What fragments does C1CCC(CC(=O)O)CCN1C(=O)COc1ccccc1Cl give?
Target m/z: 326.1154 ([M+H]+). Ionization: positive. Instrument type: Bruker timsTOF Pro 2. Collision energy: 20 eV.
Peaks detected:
140.108: 15
141.011: 2
152.108: 7
156.103: 3
184.098: 2
199.121: 4
280.111: 77
308.105: 14
326.116: 100
Ion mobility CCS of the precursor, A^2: 173.8
